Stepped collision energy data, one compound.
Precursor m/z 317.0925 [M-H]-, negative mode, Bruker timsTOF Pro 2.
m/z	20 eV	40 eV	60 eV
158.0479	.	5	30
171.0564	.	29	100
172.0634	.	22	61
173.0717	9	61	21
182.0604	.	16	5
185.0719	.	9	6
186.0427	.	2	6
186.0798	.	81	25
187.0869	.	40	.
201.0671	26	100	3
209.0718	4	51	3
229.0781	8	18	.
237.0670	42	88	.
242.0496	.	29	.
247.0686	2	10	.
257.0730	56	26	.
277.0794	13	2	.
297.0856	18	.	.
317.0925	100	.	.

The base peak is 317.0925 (C14H13F4N2O2-) when the collision energy is low and 171.0564 (C10H7N2O-) when it is high.
Fragments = 297.0856 C14H12F3N2O2-; 277.0794 C14H11F2N2O2-; 257.0730 C14H10FN2O2-; 247.0686 C13H9F2N2O-; 229.0781 C13H10FN2O-; 201.0671 C11H9N2O2-; 186.0798 C11H10N2O-; 173.0717 C10H9N2O-
Formula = C14H14F4N2O2
Name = 6-ethyl-2-[(2,2,3,3-tetrafluoropropoxy)methyl]-3,4-dihydroquinazolin-4-one
Smiles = FC(F)(COCc1nc2ccc(CC)cc2c(=O)[nH]1)C(F)F
